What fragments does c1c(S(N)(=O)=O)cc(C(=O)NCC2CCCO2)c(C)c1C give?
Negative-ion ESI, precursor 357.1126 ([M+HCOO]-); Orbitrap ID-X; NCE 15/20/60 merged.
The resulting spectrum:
Ion m/z|Height (%)|assignment
44.998|3|
61.970|9|NOS-
63.962|2|O2S-
79.981|75|H2NO2S-
184.043|5|C8H10NO2S-
311.107|100|C14H19N2O4S-
